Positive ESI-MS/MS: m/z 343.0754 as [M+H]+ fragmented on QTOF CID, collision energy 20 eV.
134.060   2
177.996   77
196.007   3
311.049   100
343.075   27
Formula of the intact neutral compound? C17H14N2O4S
Which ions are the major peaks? 311.049 C16H11N2O3S+, 177.996 C8H4NO2S+
Losses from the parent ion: CH4O (methanol) to 311.049
Tentative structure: COC(=O)c1ccccc1N(C)C(=O)c1csc(-c2ccoc2)n1
